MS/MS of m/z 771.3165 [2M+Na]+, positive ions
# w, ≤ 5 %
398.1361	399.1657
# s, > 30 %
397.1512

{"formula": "C23H22N2O3", "instrument": "Bruker timsTOF Pro 2", "collision_energy": "20/40/60 eV combined", "ccs": "269.8"}
